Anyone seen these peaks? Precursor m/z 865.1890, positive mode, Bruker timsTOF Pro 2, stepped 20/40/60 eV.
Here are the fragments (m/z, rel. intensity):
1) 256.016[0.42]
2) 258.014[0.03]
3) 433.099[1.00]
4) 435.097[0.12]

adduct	[2M+H]+
formula	C21H21ClN2O4S
precursor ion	C42H43Cl2N4O8S2+
fragments	256.016 C14H7ClNO2+
smiles	CS(=O)(=O)CC1CCCN(C(=O)c2cccc(Oc3cccc(Cl)c3C#N)c2)C1
